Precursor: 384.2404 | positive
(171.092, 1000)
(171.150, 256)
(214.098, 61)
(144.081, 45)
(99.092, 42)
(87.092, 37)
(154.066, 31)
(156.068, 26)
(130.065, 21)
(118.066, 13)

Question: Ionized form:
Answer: [M+H]+
Question: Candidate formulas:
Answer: C21H29N5O2 (+2.6 ppm), C16H30ClN9 (+4.8 ppm), C18H35F2NO3S (+6.7 ppm), C16H27F2N9 (-6.8 ppm); 35 CHNOPSFCl formulas within 10 ppm
Question: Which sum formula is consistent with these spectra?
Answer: C21H29N5O2
Question: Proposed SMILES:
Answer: Cc1ccn(-c2ccccc2CNC(=O)N2CCN(C3CCOCC3)CC2)n1
Question: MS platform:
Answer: Bruker timsTOF Pro 2
Question: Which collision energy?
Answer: 40 eV
Question: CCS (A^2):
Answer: 201.0
